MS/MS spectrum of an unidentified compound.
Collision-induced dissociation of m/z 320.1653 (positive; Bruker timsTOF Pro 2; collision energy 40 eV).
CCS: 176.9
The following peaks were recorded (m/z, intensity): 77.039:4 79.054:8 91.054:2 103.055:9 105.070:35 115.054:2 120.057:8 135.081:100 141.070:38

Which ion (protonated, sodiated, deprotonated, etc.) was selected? [M+H]+
Elemental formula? C21H21NO2
Structure, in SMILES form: COc1ccc(CCNC(=O)Cc2ccc3ccccc3c2)cc1
